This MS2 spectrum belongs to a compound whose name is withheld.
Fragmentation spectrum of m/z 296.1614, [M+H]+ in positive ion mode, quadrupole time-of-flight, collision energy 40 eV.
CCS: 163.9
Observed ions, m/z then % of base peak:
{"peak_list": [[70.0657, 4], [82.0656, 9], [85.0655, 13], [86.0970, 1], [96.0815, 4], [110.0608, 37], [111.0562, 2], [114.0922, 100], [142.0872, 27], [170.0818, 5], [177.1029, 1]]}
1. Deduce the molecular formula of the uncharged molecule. C14H21N3O4
2. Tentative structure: CCc1ncc(CNC(=O)CN2CCCCC(O)C2=O)o1
